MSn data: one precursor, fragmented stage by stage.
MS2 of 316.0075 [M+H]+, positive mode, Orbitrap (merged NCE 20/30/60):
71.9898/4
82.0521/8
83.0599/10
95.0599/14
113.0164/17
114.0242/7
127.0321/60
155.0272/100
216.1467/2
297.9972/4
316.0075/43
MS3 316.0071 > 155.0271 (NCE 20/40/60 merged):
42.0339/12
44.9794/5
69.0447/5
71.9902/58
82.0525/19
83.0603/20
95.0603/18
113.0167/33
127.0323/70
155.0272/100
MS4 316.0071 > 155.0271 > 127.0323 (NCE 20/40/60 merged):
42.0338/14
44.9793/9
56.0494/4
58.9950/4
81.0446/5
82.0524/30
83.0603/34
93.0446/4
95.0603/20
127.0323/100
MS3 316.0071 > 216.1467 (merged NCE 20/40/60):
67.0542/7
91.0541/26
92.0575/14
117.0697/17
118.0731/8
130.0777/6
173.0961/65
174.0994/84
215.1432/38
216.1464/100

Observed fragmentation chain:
C12H12Cl2N3OS+ -(C6H5Cl2N)-> C6H7N2OS+ -(CO)-> C5H7N2S+
FORMULA	C12H11Cl2N3OS
SMILES	Cn1ccnc1SCC(=O)Nc1cc(Cl)cc(Cl)c1
